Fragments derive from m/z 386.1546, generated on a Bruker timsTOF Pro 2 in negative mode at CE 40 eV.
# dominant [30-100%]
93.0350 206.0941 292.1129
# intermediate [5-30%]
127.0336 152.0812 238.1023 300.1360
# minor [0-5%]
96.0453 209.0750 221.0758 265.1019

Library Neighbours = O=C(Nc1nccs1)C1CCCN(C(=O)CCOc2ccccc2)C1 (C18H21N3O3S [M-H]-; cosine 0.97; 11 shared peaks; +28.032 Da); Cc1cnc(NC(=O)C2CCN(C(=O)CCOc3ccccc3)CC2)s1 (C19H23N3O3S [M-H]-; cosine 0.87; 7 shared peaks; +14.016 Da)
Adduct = [M-H]-
Formula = C20H25N3O3S
Precursor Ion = C20H24N3O3S-
Fragments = 292.1129 C14H18N3O2S-; 265.1019 C13H17N2O2S-; 238.1023 C11H16N3OS-; 221.0758 C11H13N2OS-; 127.0336 C5H7N2S-; 96.0453 C5H6NO-; 93.0350 C6H5O-
Groups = amide; benzene ring; piperidine; thiazole
Smiles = CCc1cnc(NC(=O)C2CCCN(C(=O)CCOc3ccccc3)C2)s1
